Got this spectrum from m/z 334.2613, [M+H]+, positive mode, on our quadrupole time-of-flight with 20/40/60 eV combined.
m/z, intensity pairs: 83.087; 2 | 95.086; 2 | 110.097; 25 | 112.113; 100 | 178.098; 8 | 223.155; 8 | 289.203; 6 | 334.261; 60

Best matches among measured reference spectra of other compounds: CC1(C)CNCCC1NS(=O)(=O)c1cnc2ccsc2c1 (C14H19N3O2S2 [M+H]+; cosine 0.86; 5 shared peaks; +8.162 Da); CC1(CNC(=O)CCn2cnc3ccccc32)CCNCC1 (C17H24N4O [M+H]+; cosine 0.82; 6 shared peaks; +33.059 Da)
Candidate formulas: C16H36N3O2P (-1.5 ppm), C17H36ClN3O (-2.0 ppm), C18H31N5O (+3.5 ppm), C18H39NS2 (+4.9 ppm); 7 CHNOPSFCl formulas within 10 ppm
MolecularFormula: C18H31N5O
Ion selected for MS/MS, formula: C18H32N5O+
Assigned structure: [nH]1cc(C(=O)N(C)C)nc1C1CCN(CC2CCNC(C)C2)CC1
Proper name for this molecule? N,N-dimethyl-2-{1-[(2-methylpiperidin-4-yl)methyl]piperidin-4-yl}-1H-imidazole-4-carboxamide
